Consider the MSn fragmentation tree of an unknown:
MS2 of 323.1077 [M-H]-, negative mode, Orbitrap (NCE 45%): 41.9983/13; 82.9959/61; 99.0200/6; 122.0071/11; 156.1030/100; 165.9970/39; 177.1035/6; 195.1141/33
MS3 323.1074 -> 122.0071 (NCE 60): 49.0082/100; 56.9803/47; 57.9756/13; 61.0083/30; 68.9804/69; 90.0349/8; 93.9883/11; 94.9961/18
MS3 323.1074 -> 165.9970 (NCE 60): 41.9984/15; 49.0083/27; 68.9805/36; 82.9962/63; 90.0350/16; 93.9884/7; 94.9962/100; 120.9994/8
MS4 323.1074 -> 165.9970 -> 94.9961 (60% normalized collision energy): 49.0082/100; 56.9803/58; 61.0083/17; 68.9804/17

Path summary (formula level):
C15H19N2O4S- -(C9H15NO4)-> C6H4NS-
C15H19N2O4S- -(C8H15NO2)-> C7H4NO2S- -(C2HNO2)-> C5H3S-
Formula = C15H20N2O4S
Smiles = C1CC(CCC(=O)O)CN(C(=O)CNC(=O)c2cccs2)C1
